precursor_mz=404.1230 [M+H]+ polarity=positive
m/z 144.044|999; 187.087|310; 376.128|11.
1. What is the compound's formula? C20H16F3N3O3
2. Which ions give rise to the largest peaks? 187.087 C11H11N2O+, 144.044 C9H6NO+
3. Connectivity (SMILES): O=C1NCCN(C(=O)c2ccc3cc[nH]c3c2)C1c1ccc(OC(F)(F)F)cc1
4. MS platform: Orbitrap ID-X
5. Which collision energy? NCE 30%
